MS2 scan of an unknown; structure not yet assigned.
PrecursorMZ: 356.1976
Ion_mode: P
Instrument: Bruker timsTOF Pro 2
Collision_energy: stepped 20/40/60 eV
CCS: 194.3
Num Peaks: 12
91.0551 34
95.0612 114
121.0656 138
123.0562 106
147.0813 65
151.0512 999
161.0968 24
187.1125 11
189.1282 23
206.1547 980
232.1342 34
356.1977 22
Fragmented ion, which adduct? [M+H]+
Top-ranked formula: C20H25N3O3
What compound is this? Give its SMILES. COc1cccc(CC2CCN(C(=O)Nc3cccn(C)c3=O)CC2)c1
